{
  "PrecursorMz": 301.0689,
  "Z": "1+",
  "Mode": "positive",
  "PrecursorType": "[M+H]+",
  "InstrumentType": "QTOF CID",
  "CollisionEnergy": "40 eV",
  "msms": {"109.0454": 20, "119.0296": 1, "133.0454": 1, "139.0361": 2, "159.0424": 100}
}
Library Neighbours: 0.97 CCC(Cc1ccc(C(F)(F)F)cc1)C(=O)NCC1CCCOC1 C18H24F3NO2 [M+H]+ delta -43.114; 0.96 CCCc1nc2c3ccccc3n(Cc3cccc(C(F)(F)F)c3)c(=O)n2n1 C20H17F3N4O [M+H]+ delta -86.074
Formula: C14H11F3O4
Smiles: O=c1cc(CO)occ1OCc1ccccc1C(F)(F)F
Name: 2-(hydroxymethyl)-5-{[2-(trifluoromethyl)phenyl]methoxy}-4H-pyran-4-one
